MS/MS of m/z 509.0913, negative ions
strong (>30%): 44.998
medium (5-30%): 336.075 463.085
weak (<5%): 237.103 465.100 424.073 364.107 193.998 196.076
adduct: [M+HCOO]-
neutral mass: 464.0930
formula: C21H16F4N4O2S
class: Organoheterocyclic compounds > Azolidines > Imidazolidines
smiles: CNC(=O)c1ccc(N2C(=S)N(c3ccc(C#N)c(C(F)(F)F)c3)C(=O)C2(C)C)cc1F
name: Enzalutamide
instrument: Orbitrap ID-X
collision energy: NCE 15%
